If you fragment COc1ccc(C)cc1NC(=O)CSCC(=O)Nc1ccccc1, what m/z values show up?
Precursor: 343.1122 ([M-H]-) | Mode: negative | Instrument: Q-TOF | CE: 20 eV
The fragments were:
mz,intensity
92.0513,32
121.0533,52
136.0228,61
136.0768,85
146.0607,23
164.0174,780
172.0404,76
174.0559,140
190.0873,21
208.0440,191
209.0517,31
309.1253,999
343.1125,116
CCS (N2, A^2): 182.1
